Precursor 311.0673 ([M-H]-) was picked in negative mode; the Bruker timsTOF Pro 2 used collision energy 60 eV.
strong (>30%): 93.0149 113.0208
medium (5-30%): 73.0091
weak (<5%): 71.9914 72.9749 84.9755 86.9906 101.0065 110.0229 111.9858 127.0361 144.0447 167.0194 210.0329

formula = C14H14F2N2O2S
smiles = Cc1nocc1CSCC(=O)NCc1cc(F)cc(F)c1
